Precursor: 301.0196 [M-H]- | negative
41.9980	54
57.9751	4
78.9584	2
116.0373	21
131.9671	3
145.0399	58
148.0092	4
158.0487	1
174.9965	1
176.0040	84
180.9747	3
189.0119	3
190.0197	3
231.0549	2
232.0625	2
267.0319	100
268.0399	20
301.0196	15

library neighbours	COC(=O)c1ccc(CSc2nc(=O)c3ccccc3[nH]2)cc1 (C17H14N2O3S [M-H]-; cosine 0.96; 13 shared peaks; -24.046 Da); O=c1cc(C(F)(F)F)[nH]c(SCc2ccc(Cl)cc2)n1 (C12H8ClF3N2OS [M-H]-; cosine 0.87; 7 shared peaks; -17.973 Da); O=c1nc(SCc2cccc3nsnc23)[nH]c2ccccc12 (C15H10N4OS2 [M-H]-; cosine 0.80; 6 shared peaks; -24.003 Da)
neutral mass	302.0281
formula	C15H11ClN2OS
fragments	145.0399 C8H5N2O-; 116.0373 C7H4N2-; 41.9980 CNO-
smiles	O=c1nc(SCc2cccc(Cl)c2)[nH]c2ccccc12
instrument	Orbitrap ID-X
collision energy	NCE 45
